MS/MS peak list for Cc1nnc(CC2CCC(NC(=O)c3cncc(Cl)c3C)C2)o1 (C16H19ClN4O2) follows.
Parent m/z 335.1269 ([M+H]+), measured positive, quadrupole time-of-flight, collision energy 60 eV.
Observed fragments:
72.985 4
90.035 11 C6H4N+
91.042 22 C6H5N+
99.000 49
99.056 2 C4H7N2O+
126.011 100 C6H5ClN+
128.027 4 C6H7ClN+
154.007 19 C7H5ClNO+
